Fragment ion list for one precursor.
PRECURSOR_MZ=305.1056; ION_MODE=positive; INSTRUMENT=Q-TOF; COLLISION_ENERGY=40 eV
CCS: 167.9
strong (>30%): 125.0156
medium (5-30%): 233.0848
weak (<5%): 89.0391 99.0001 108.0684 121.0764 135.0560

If [M+H]+ is correct, the neutral compound is 305.1056 - 1.0073 = 304.0983 Da.
Mass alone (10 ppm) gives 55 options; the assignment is C16H17ClN2O2, error +1.5 ppm, RDBE 9.
Candidate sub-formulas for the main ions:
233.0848 C13H14ClN2+, loss of C3H4O2
135.0560 C7H7N2O+, loss of C9H11ClO
125.0156 C7H6Cl+, loss of C9H12N2O2; chlorobenzyl
121.0764 C7H9N2+, loss of C9H9ClO2
89.0391 C7H5+, loss of C9H13ClN2O2
Verdict: CC(O)C(=O)Nc1ccccc1NCc1ccc(Cl)cc1 (formula C16H17ClN2O2).
